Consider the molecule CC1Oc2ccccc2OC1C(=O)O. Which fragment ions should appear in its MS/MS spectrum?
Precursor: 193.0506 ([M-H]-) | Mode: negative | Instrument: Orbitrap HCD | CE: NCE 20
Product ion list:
- Abundant, above 30% of base peak: 108.0212 / 149.0601
- Less abundant, 5-30%: 109.0290
- Low abundance, below 5%: 193.0498
